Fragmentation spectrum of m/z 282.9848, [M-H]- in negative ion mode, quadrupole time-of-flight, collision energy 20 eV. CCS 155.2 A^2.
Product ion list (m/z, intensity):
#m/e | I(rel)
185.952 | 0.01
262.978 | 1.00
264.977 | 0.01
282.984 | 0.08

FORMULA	C12H7Cl2FN2O
FRAGMENTS	262.978 C12H5Cl2N2O-
SMILES	O=C(Nc1cc(Cl)c(Cl)cc1F)c1cccnc1
NAME	N-(4,5-dichloro-2-fluorophenyl)pyridine-3-carboxamide
